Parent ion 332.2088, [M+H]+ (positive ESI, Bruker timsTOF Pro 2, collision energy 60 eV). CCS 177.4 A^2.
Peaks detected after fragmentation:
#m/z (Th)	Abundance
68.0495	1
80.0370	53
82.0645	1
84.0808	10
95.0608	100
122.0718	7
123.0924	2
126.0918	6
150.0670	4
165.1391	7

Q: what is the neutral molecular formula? C17H25N5O2
2D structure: CC(=O)N(CC1CCCN1C(=O)c1cnc(N(C)C)cn1)C1CC1
